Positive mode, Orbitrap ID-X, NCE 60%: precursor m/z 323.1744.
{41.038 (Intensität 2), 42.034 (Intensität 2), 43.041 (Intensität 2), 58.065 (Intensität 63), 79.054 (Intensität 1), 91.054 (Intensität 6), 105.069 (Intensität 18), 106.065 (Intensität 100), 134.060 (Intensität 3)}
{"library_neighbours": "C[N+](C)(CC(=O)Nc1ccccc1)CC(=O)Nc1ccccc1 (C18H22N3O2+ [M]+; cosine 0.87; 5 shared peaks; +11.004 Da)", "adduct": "[M+H]+", "formula": "C20H22N2O2", "fragments": "106.065 C7H8N+, 105.069 C8H9+, 91.054 C7H7+, 58.065 C3H8N+", "diagnostic_ions": "91.054 = benzyl/tropylium", "groups": "amide; benzene ring", "smiles": "O=C(CCc1ccccc1)Nc1ccc(CC(=O)NC2CC2)cc1"}
